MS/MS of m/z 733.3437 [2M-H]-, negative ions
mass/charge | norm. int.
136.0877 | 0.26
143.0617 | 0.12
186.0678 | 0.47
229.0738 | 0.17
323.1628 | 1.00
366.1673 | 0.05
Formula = C18H21N7O2
Rdbe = 12
Smiles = Cc1nnc(C(NC(=O)c2cc(C(N)=O)n(-c3ccccc3)n2)C(C)C)[nH]1
Instrument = Bruker timsTOF Pro 2
Collision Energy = 60 eV
Ccs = 262.0
